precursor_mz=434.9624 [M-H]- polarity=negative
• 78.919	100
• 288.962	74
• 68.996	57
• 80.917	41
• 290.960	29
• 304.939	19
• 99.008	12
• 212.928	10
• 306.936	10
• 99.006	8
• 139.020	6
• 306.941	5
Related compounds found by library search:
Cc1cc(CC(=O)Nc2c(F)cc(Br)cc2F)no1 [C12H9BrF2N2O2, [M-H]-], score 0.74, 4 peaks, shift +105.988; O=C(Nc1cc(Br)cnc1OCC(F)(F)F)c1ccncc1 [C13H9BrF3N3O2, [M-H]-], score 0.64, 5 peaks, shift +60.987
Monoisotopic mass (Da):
435.9704
Deduce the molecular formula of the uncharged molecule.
C15H12BrF3N2O3S
Peak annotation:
288.962 C12H6BrN2O2-, 78.919 Br-, 68.996 CF3-
Putative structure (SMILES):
CS(=O)c1ccc(C(=O)Nc2cc(Br)cnc2OCC(F)(F)F)cc1
Compound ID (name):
N-[5-bromo-2-(2,2,2-trifluoroethoxy)pyridin-3-yl]-4-methanesulfinylbenzamide
Which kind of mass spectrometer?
Bruker timsTOF Pro 2
Collision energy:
60 eV
CCS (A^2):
189.2
